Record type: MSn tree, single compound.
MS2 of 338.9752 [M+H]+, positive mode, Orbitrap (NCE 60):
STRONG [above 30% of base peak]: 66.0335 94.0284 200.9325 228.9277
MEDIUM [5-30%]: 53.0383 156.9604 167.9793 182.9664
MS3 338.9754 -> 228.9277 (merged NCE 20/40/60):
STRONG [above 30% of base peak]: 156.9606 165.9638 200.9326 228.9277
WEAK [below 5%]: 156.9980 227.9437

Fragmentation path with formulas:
C14H9Cl2N2O2S+ -(C5H6N2O)-> C9H3Cl2OS+
- Which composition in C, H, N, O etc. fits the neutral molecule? C14H8Cl2N2O2S
- Best-matching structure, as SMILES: c12cccc(Cl)c1c(Cl)c(C(=O)NN=Cc1ccoc1)s2
